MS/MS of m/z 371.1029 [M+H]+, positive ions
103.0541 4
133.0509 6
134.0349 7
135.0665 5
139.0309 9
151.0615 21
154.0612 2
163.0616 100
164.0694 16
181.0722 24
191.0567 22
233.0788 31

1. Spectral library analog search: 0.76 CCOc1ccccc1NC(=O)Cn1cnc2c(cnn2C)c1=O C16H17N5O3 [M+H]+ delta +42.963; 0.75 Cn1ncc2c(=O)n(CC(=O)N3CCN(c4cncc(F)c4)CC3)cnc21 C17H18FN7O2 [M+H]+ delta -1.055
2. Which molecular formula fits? C17H15ClN6O2
3. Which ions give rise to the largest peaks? 233.0788 C9H9N6O2+; 163.0616 C7H7N4O+; 151.0615 C6H7N4O+; 139.0309 C8H8Cl+; 135.0665 C6H7N4+; 134.0349 C6H4N3O+; 133.0509 C6H5N4+; 103.0541 C8H7+
4. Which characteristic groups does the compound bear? benzene ring, imidazole, pyrimidine, aryl chloride
5. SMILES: Cn1cnc2ncn(Cc3nc(CCc4ccc(Cl)cc4)no3)c(=O)c21
6. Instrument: Orbitrap ID-X
7. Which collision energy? 45% (normalized)
